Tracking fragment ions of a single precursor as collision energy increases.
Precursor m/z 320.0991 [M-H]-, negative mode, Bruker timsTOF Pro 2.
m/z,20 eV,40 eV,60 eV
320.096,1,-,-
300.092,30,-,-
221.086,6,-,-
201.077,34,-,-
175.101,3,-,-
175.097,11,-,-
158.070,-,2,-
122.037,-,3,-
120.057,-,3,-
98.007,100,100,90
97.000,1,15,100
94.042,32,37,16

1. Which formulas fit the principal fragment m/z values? 300.092 C14H14N5OS-; 175.097 C9H11N4-; 98.007 C4H4NS-
2. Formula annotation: C14H16FN5OS
3. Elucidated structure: O=C(NCC1CC(F)CN1c1cccnn1)Nc1ccsc1
